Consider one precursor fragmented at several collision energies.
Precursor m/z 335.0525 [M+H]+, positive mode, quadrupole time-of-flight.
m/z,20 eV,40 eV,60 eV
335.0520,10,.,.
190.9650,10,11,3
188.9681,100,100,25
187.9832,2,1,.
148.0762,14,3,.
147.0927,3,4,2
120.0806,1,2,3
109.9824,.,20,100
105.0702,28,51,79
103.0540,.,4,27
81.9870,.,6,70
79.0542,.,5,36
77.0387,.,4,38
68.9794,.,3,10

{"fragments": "105.0702 C8H9+, 103.0540 C8H7+, 81.9870 C4H2S+, 79.0542 C6H7+, 77.0387 C6H5+", "formula": "C15H14N2O3S2", "smiles": "Cc1cccc(Cc2noc(-c3csc(S(C)(=O)=O)c3)n2)c1"}
